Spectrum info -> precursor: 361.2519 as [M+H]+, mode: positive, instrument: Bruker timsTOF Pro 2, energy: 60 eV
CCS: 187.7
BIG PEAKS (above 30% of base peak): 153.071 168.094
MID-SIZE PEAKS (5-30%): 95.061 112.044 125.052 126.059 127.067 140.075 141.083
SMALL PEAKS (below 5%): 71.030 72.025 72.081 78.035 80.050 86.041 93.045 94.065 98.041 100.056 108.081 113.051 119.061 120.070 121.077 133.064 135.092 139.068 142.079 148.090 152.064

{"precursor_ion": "C19H30FN6+", "fragments": "168.094 C8H11FN3+; 139.068 C7H8FN2+; 135.092 C8H11N2+; 127.067 C6H8FN2+; 126.059 C6H7FN2+; 125.052 C6H6FN2+; 112.044 C5H5FN2+; 95.061 C5H7N2+", "formula": "C19H29FN6", "groups": "tertiary amine; aniline nitrogen; piperidine; pyrazole; pyrimidine; aryl fluoride", "smiles": "N(C)(CC1CCCN(CC)C1c1cnn(C)c1)c1ncnc(CC)c1F"}
